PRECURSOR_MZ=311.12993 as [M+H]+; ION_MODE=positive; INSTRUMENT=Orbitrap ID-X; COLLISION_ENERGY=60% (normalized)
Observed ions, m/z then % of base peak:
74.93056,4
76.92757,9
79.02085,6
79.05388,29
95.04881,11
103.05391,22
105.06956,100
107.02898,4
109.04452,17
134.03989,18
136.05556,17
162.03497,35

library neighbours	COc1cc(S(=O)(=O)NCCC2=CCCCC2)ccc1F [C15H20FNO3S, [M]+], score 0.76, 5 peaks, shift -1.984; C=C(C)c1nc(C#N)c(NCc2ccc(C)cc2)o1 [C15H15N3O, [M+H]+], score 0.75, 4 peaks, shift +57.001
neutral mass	310.1230
formula	C17H15FN4O
fragments	105.06956 C8H9+, 103.05391 C8H7+, 79.05388 C6H7+
groups	amide; benzene ring; aryl fluoride
smiles	O=C(NCCc1ccccc1)c1cn(-c2cccc(F)c2)nn1
name	1-(3-fluorophenyl)-N-(2-phenylethyl)-1H-1,2,3-triazole-4-carboxamide
